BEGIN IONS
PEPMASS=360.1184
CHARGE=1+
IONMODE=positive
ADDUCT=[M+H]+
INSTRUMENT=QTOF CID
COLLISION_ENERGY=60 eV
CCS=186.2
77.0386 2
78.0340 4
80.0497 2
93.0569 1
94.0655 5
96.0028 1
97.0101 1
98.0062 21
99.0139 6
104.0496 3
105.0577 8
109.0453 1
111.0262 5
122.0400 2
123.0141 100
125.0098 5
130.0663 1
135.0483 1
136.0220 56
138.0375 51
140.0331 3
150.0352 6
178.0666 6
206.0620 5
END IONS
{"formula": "C18H18FN3O2S", "smiles": "O=C(NC(c1nccs1)C1CC1)c1cc(N2CCCC2=O)ccc1F"}
